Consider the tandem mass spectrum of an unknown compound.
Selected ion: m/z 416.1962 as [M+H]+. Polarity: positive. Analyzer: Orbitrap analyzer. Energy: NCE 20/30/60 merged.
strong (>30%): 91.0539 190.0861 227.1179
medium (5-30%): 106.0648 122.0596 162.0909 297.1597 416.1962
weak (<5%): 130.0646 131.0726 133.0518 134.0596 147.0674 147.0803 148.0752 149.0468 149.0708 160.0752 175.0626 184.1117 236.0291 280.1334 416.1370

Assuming [M+H]+, what neutral mass results? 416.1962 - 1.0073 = 415.1889 Da.
My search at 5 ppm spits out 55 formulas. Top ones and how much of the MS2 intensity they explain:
C20H26ClN7O +0.5 ppm, 99%
C15H23F2N9O3 -0.6 ppm, 99%
C19H26N7O2P +0.9 ppm, 99%
C25H25N3O3 -1.6 ppm, 99%
C18H25N9OS -3.3 ppm, 100%
Result: C25H25N3O3 (-1.6 ppm, RDBE 15). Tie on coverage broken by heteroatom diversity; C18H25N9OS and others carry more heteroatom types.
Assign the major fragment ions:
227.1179 C14H15N2O+, loss of C11H11NO2
190.0861 C11H12NO2+, loss of C14H14N2O
162.0909 C10H12NO+, loss of C15H14N2O2
122.0596 C7H8NO+, loss of C18H18N2O2
91.0539 C7H7+, loss of C18H19N3O3; benzyl/tropylium
Each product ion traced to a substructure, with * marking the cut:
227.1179 *NC(=O)N(Cc1ccccc1)c1ccccc1
190.0861 *C1CC(=O)N(c2ccc(OC)cc2)C1
122.0596 *N(*)c1ccc(OC)cc1
91.0539 *Cc1ccccc1
It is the C25H25N3O3 compound drawn as COc1ccc(N2CC(NC(=O)N(Cc3ccccc3)c3ccccc3)CC2=O)cc1.
